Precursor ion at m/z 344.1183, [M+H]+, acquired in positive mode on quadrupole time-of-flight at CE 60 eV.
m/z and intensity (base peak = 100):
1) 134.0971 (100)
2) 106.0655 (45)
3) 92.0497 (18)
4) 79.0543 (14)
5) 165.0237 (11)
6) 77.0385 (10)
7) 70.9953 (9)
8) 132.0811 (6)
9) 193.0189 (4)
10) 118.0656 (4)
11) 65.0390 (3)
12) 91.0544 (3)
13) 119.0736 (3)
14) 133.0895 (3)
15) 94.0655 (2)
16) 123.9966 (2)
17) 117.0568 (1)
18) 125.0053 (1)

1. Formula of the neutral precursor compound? C16H17N5O2S
2. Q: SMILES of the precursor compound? Cc1cccc(CCCOC(=O)c2sc(-c3nnc[nH]3)nc2C)n1
